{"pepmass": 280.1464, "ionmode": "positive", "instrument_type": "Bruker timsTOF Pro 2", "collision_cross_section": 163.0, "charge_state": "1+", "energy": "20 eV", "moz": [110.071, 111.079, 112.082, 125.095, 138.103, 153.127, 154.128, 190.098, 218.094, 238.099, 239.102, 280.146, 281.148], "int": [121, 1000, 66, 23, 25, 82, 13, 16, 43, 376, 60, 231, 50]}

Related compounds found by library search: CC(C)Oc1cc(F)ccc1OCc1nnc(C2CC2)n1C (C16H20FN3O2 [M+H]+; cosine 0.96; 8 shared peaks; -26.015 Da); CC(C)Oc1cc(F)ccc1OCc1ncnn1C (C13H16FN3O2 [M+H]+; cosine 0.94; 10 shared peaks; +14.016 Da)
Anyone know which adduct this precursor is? [M+H]+
What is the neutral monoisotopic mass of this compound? 279.1383
Write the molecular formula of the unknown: C14H18FN3O2
Label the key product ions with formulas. 238.099 C11H13FN3O2+; 218.094 C11H12N3O2+; 110.071 C5H8N3+
Determine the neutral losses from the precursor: C3H6 (propene) to 238.099
Write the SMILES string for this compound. c1(OC(C)C)cc(F)ccc1OCc1nnc(C)n1C
